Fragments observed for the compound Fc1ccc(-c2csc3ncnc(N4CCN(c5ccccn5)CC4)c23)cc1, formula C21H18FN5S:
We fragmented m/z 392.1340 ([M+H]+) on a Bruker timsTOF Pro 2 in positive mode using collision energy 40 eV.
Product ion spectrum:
                mz  RelativeIntensity         Annotation
--------------------------------------------------------
            78.034                  2             C5H4N+
           121.076                 16            C7H9N2+
           147.092                 21           C9H11N2+
           272.066                100        C14H11FN3S+
           274.063                  6
CCS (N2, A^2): 189.1
